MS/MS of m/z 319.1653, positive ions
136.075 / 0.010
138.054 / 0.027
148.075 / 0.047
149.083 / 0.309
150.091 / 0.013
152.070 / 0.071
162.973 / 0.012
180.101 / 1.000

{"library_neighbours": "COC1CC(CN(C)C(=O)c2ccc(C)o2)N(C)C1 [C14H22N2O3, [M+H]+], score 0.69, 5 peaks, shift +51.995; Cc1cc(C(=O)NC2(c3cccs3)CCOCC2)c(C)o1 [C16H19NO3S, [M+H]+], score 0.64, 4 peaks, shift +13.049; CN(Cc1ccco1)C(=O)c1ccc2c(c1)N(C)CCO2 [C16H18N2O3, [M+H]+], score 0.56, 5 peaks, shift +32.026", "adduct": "[M+H]+", "neutral_mass": "318.1580", "candidate_formulas": "C17H22N2O4 (+0.2 ppm), C14H26ClF3O2 (+2.1 ppm), C10H19F5N6 (-3.5 ppm), C18H18N6 (-4.0 ppm), C15H27O5P (-5.0 ppm); 18 CHNOPSFCl formulas within 5 ppm", "formula": "C17H22N2O4", "fragments": "180.101 C10H14NO2+; 152.070 C8H10NO2+; 149.083 C9H11NO+; 148.075 C9H10NO+", "smiles": "COc1cc(N)ccc1OCCCOc1ccc(N)cc1OC", "instrument": "Orbitrap ID-X", "collision_energy": "20% (normalized)"}
